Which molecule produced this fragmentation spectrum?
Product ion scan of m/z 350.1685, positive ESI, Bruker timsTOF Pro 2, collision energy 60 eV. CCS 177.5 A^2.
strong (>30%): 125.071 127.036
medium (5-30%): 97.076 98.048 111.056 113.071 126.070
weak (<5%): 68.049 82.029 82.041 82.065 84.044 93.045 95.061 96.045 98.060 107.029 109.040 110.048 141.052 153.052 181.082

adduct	[M+H]+
formula	C18H21F2N3O2
smiles	COc1nn(C)cc1CNC(=O)C1(c2cc(F)cc(F)c2)CCCC1
